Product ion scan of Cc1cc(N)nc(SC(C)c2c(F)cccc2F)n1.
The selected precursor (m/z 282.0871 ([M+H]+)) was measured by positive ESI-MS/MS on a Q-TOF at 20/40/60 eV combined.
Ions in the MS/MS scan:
**Large (30-100%)** 142.044 [C5H8N3S+]
**Medium (5-30%)** 67.030 / 101.039 [C8H5+] / 108.056 [C5H6N3+] / 125.017 [C5H5N2S+] / 141.052 [C8H7F2+] / 144.040
